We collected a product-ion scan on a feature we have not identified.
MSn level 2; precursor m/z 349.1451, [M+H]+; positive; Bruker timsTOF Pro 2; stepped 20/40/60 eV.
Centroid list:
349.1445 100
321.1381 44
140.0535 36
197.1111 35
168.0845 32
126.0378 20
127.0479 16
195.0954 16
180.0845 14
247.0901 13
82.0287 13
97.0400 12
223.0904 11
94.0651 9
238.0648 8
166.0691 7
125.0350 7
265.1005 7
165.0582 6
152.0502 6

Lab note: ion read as [M+H]+, so M = 349.1451 - 1.0073 = 348.1378 Da.
10 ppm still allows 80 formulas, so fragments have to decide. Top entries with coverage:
C12H21FN6O3S -0.5 ppm, 93%
C13H25N4O3PS -1.9 ppm, 89%
C15H20N6O2S +2.8 ppm, 95%
C13H22FN4O4P +4.5 ppm, 93%
Scoring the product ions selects C15H20N6O2S (mass error +2.8 ppm, RDBE 9).
The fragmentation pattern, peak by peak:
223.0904 C11H15N2OS+, loss of C4H6N4O
197.1111 C10H17N2S+, loss of C5H4N4O2
195.0954 C10H15N2S+, loss of C5H6N4O2
180.0845 C10H14NS+, loss of C5H7N5O2
168.0845 C9H14NS+, loss of C6H7N5O2
140.0535 C7H10NS+, loss of C8H11N5O2
126.0378 C6H8NS+, loss of C9H13N5O2
94.0651 C6H8N+, loss of C9H13N5O2S
82.0287 C4H4NO+, loss of C11H17N5OS
Here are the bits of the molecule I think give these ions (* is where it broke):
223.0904 *C(=O)N1CCCC(c2nc(C)c(C)s2)C1
197.1111 *N1CCCC(c2nc(C)c(C)s2)C1
195.0954 *N1CCCC(c2nc(C)c(C)s2)C1
180.0845 *CCCC(C*)c1nc(C)c(C)s1
Our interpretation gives 2-{4-[3-(4,5-dimethyl-1,3-thiazol-2-yl)piperidine-1-carbonyl]-1H-1,2,3-triazol-1-yl}acetamide (C15H20N6O2S): Cc1nc(C2CCCN(C(=O)c3cn(CC(N)=O)nn3)C2)sc1C
Similar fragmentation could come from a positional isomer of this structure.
